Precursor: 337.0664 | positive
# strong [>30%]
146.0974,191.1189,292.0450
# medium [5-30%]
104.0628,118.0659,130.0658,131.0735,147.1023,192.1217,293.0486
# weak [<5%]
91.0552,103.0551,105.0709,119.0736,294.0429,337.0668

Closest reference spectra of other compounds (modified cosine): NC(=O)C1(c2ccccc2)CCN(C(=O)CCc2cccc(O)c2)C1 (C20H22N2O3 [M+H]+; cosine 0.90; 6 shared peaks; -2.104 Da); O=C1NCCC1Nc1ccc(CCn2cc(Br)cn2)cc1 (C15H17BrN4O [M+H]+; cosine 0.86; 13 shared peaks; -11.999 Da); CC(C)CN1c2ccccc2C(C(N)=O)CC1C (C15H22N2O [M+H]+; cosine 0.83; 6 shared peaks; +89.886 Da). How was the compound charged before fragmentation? [M+H]+. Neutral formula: C14H17BrN4O. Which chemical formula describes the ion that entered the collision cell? C14H18BrN4O+. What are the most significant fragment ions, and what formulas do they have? 292.0450 C13H15BrN3+; 191.1189 C11H15N2O+; 146.0974 C10H12N+; 131.0735 C9H9N+; 130.0658 C9H8N+. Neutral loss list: CH3NO (formamide (or NH3 + CO)) to 292.0450. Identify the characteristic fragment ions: 91.0552 = benzyl/tropylium. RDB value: 8. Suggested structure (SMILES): O=C(N)C(C)Nc1ccc(CCn2cc(Br)cn2)cc1. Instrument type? Bruker timsTOF Pro 2. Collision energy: 20/40/60 eV combined. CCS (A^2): 165.7.
